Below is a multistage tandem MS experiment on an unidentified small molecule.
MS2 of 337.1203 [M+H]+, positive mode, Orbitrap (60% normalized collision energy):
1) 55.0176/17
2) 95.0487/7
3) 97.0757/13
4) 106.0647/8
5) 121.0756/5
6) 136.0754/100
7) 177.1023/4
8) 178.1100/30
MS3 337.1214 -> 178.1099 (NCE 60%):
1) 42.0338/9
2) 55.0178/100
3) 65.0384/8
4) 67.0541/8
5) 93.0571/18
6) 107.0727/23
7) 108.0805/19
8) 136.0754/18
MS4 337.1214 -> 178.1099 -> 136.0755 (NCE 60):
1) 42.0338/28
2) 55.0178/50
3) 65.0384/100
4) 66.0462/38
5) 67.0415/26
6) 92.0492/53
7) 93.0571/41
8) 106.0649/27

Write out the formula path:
C16H21N2O4S+ -(C6H7O3S)-> C10H14N2O+ -(C2H4N)-> C8H10NO+
Formula: C16H20N2O4S
Smiles: O=S(=O)(c1ccccc1)N1CCN(CC(O)c2ccco2)CC1
